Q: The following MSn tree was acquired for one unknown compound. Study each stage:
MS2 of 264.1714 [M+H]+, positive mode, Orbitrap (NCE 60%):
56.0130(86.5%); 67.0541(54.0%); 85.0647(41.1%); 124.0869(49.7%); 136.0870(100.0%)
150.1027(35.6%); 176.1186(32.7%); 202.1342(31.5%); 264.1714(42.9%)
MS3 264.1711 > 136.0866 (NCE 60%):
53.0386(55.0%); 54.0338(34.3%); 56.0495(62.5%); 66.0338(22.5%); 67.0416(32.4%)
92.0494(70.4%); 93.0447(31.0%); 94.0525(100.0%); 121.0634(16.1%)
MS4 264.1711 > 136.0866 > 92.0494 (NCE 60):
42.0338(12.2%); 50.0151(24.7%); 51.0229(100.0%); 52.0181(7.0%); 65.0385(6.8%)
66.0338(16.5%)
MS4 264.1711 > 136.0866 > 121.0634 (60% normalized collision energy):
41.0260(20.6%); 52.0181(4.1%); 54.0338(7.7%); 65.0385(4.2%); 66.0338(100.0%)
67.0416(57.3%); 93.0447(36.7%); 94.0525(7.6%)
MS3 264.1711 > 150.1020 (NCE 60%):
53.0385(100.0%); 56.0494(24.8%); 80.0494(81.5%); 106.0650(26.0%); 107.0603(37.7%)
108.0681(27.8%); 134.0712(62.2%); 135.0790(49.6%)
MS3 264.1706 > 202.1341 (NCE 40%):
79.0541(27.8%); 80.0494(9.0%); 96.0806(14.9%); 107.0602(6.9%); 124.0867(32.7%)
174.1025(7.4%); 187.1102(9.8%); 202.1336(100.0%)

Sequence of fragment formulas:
C14H22N3O2+ -(C7H12O2)-> C7H10N3+ -(CH4N2)-> C6H6N+
C14H22N3O2+ -(C7H12O2)-> C7H10N3+ -(CH3)-> C6H7N3+
C14H22N3O2+ -(C6H10O2)-> C8H12N3+
C14H22N3O2+ -(C2H6O2)-> C12H16N3+
FORMULA: C14H21N3O2
SMILES: CCc1cc(N2CCCC(CCC(=O)O)C2)ncn1
